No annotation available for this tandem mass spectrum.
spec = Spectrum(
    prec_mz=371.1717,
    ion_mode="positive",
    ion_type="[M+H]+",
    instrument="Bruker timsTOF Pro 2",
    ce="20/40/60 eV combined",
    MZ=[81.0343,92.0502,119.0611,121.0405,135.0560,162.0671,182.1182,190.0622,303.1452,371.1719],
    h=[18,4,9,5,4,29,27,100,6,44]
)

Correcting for [M+H]+, the parent compound comes out at 371.1717 - 1.0073 = 370.1644 Da.
Mass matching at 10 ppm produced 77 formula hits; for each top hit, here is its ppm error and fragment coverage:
C19H22N4O4 +0.9 ppm, 100%
C14H23ClN8O2 +3.2 ppm, 100%
C13H23N8O3P +3.6 ppm, 100%
C12H19FN10O3 +5.0 ppm, 100%
Tie-break: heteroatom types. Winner C19H22N4O4 (+0.9 ppm, RDBE 11); runner-up C14H23ClN8O2 needs more element kinds.
Fragment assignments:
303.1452 C15H19N4O3+, loss of C4H4O
190.0622 C9H8N3O2+, loss of C10H15NO2
182.1182 C10H16NO2+, loss of C9H7N3O2
162.0671 C8H8N3O+, loss of C11H15NO3
135.0560 C7H7N2O+, loss of C12H16N2O3
121.0405 C6H5N2O+, loss of C13H18N2O3
119.0611 C7H7N2+, loss of C12H16N2O4
92.0502 C6H6N+, loss of C13H17N3O4
81.0343 C5H5O+, loss of C14H18N4O3
Q: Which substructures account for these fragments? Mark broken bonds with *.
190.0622 *C(=O)Nc1cc(-c2ccco2)nn1C
182.1182 *N(Cc1ccco1)CC1CCCO1
162.0671 *Nc1cc(-c2ccco2)nn1C
135.0560 *c1cc(-c2ccco2)nn1*
Matched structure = 3-[3-(furan-2-yl)-1-methyl-1H-pyrazol-5-yl]-1-[(furan-2-yl)methyl]-1-[(oxolan-2-yl)methyl]urea, C19H22N4O4, Cn1nc(-c2ccco2)cc1NC(=O)N(Cc1ccco1)CC1CCCO1
